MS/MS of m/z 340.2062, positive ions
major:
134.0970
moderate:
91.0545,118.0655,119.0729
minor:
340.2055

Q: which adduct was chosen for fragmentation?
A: [M+H]+
Q: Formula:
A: C17H29N3O2S
Q: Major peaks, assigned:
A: 134.0970 C9H12N+, 119.0729 C8H9N+, 118.0655 C8H8N+, 91.0545 C7H7+
Q: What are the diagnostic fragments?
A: 91.0545 = benzyl/tropylium
Q: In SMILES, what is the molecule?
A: CN(C)c1ccccc1CN1CCCCC1CCNS(C)(=O)=O
Q: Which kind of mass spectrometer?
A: Bruker timsTOF Pro 2
Q: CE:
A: 20/40/60 eV combined
Q: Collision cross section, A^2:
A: 175.2
